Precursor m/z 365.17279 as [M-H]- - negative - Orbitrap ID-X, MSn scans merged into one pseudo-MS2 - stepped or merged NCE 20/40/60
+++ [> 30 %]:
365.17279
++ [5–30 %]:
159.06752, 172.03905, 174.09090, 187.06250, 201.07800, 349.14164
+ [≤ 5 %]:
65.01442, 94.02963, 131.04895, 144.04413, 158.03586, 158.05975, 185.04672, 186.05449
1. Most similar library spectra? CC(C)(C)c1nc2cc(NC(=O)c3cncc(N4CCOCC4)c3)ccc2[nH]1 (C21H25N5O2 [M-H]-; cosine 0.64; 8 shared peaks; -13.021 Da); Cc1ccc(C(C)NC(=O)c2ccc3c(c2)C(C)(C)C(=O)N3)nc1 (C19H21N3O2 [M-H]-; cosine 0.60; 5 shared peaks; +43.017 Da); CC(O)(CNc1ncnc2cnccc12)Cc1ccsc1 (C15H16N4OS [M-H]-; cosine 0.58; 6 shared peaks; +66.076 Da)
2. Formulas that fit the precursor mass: C19H22N6O2 (-1.0 ppm), C10H24FN10O2P (-1.3 ppm), C20H31O2PS (+5.0 ppm); 33 CHNOPSFCl formulas within 5 ppm
3. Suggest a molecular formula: C19H22N6O2
4. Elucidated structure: CN(C)c1nc2ccc(NC(=O)c3cncc(N4CCOCC4)c3)cc2[nH]1
5. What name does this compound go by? N-[2-(dimethylamino)-1H-1,3-benzodiazol-5-yl]-5-(morpholin-4-yl)pyridine-3-carboxamide
